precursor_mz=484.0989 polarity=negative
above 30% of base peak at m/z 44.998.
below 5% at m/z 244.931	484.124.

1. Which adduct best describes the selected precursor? [M+HCOO]-
2. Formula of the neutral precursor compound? C21H22BrN5O
3. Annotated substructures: amide; benzene ring; piperidine; aryl bromide
4. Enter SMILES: NC(=O)C1CCN(c2nnc(-c3cccc(Br)c3)n2Cc2ccccc2)CC1
5. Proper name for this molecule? 1-[4-benzyl-5-(3-bromophenyl)-4H-1,2,4-triazol-3-yl]piperidine-4-carboxamide
6. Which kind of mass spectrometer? Orbitrap ID-X
7. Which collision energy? 15% (normalized)
